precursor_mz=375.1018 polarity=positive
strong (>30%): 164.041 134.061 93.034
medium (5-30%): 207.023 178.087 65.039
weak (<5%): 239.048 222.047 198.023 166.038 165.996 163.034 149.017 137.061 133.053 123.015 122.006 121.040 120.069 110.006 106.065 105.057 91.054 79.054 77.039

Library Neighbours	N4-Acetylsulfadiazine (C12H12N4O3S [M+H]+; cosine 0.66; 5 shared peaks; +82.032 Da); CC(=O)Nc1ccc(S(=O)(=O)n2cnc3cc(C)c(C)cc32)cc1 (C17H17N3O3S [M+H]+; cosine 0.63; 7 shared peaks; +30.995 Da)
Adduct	[M+H]+
Neutral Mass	374.0936
Formula	C18H18N2O5S
Fragments	164.041 C8H8N2S+, 93.034 C6H5O+, 65.039 C5H5+
Groups	ester; alcohol; methoxy; benzene ring; thiophene; pyrimidine
Smiles	c12c(Oc3ccc(OCCO)cc3)nc(C)nc1sc(C(=O)OC)c2C
Instrument	Bruker timsTOF Pro 2
Collision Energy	60 eV
Ccs	194.9
